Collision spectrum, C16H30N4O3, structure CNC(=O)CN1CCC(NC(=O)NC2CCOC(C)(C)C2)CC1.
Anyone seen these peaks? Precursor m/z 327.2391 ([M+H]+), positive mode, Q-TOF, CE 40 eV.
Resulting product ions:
abundant	139.0871 [C7H11N2O+]
less abundant	96.0812 [C6H10N+], 101.0713 [C4H9N2O+], 155.1183 [C8H15N2O+], 198.1243 [C9H16N3O2+]
low abundance	70.0658 [C4H8N+], 84.0814 [C5H10N+], 124.0761 [C7H10NO+]
CCS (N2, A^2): 186.9
